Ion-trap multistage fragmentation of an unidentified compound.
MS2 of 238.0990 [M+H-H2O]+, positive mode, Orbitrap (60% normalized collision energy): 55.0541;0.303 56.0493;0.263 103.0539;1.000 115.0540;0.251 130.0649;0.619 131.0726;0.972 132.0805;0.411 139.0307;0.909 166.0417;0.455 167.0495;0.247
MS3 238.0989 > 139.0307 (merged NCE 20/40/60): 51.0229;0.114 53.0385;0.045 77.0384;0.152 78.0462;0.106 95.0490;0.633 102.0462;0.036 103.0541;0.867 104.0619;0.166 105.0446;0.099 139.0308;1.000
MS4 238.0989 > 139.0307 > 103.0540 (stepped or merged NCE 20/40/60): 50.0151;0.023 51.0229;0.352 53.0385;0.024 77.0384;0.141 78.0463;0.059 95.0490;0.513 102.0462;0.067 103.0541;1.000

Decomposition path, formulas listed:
C13H17ClNO+ -(C5H9NO)-> C8H8Cl+ -(ClH)-> C8H7+
1. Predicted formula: C13H18ClNO2
2. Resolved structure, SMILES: c1(C2(O)OCC(C)(C)NC2C)cccc(Cl)c1
3. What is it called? Radafaxine
